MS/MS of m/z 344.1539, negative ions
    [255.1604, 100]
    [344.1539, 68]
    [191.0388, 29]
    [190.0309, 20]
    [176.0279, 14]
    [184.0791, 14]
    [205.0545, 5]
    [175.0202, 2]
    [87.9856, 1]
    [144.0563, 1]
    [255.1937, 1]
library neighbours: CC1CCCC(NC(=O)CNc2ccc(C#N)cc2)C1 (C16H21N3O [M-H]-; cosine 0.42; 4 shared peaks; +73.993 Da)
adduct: [M-H]-
formula: C17H23N5OS
precursor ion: C17H22N5OS-
smiles: CC1CCCCC1NC(=O)CSc1nnc(-c2ccccc2)n1N
instrument: Orbitrap ID-X
collision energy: NCE 20
